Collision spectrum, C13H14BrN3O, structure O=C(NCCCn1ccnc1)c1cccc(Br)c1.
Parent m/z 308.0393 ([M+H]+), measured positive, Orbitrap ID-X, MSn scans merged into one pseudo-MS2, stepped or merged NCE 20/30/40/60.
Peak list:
50.015:40 75.023:142 76.031:315 94.041:75 154.949:76 172.960:209 182.944:999 182.955:298 211.971:45 240.002:830 308.040:94
